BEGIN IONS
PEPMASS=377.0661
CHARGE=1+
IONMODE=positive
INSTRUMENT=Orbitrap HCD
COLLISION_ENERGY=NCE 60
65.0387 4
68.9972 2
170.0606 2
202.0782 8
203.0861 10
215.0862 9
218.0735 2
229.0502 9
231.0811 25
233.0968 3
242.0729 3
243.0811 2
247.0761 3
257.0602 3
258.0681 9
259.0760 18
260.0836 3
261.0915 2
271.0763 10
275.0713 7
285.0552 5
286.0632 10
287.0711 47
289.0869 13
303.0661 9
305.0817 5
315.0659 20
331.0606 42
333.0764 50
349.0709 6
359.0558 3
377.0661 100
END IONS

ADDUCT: [M+H]+
FORMULA: C21H12O7
PRECURSOR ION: C21H13O7+
FRAGMENTS: 333.0764 C20H13O5+, 331.0606 C20H11O5+, 315.0659 C20H11O4+, 289.0869 C19H13O3+, 287.0711 C19H11O3+, 286.0632 C19H10O3+, 271.0763 C19H11O2+, 259.0760 C18H11O2+
NEUTRAL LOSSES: CO2 (carbon dioxide) to 333.0764, CH2O2 (formic acid (or H2O + CO)) to 331.0606
CLASS: 1-benzopyrans
SMILES: O=C(O)c1ccc2c(c1)C(=O)OC21c2ccc(O)cc2Oc2cc(O)ccc21
NAME: 5-Carboxyfluorescein
